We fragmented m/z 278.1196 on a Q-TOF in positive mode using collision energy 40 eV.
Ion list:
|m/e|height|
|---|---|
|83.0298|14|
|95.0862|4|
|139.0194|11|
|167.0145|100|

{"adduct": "[M+H]+", "formula": "C15H16FNO3", "fragments": "167.0145 C8H4FO3+, 139.0194 C7H4FO2+, 95.0862 C7H11+", "smiles": "O=C(O)c1ccc(C(=O)NCC2(C3CC3)CC2)c(F)c1"}
